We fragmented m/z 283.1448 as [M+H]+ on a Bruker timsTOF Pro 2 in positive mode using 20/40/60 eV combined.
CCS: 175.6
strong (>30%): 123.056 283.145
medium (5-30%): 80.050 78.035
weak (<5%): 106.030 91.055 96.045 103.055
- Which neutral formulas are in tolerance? C12H21F3N2S (-0.8 ppm), C8H20FN6O2P (+2.1 ppm), C17H18N2O2 (+2.5 ppm), C14H22N2O2S (-9.5 ppm); 22 CHNOPSFCl formulas within 10 ppm
- Neutral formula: C17H18N2O2
- For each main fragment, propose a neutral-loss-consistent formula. 123.056 C6H7N2O+, 80.050 C5H6N+, 78.035 C5H4N+
- Top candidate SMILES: O=C(NC1(c2ccccc2)CCOCC1)c1cccnc1
